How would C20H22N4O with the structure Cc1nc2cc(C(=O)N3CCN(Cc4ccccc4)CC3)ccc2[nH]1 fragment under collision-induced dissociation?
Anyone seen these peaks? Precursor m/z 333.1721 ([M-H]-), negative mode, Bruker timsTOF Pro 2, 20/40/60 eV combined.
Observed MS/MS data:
130.054 [12], 144.069 [5], 184.052 [3], 186.068 [10], 198.067 [11],
199.075 [8], 241.110 [56], 333.173 [100]
Ion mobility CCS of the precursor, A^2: 194.0
